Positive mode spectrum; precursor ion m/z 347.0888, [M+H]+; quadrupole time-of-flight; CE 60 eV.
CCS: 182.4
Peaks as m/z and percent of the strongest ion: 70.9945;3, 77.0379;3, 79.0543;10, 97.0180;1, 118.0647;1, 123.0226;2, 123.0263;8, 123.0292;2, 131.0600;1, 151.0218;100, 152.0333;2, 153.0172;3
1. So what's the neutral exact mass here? 346.0810
2. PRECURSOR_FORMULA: C17H19N2O2S2+
3. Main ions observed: 151.0218 C8H7OS+, 123.0263 C7H7S+
4. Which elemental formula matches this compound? C17H18N2O2S2
5. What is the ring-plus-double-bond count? 10
6. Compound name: 2-{4H,5H,6H-cyclopenta[b]thiophene-2-amido}-4,5,6,7-tetrahydro-1-benzothiophene-3-carboxamide
7. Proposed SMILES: NC(=O)c1c(NC(=O)c2cc3c(s2)CCC3)sc2c1CCCC2
